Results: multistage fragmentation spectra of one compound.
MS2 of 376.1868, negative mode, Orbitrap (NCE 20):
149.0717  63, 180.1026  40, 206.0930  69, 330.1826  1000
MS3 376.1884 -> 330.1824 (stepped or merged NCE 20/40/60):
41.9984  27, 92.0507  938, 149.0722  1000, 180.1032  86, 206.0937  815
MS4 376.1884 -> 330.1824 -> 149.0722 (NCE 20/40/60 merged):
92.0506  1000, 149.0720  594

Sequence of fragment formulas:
C19H26N3O5- -(CH2O2)-> C18H24N3O3- -(C10H15NO2)-> C8H9N2O-
adduct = [M+HCOO]-
formula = C18H25N3O3
smiles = CNC(=O)c1ccc(NC(=O)CNC(=O)CCC2CCCC2)cc1
